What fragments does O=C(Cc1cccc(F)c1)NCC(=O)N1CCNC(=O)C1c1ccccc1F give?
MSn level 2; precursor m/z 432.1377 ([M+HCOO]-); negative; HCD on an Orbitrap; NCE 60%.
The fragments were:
[
<peak mz="41.9981" i="100"/> CNO-
<peak mz="44.9978" i="92"/>
<peak mz="109.0455" i="7"/> C7H6F-
<peak mz="131.0372" i="3"/> C8H5NO-
<peak mz="132.0450" i="2"/> C8H6NO-
<peak mz="135.0246" i="9"/> C8H4FO-
<peak mz="192.0462" i="3"/> C10H7FNO2-
]
